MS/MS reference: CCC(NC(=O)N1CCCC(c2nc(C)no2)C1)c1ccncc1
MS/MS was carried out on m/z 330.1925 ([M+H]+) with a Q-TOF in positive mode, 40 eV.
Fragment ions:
s (above 30% of base peak): 134.0481, 139.0872 [C7H11N2O+], 163.0873 [C9H11N2O+]
m (5-30%): 83.0251 [C3H3N2O+], 120.0814 [C8H10N+], 151.0872 [C8H11N2O+], 168.1138 [C8H14N3O+], 194.0931 [C9H12N3O2+]
CCS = 178.9
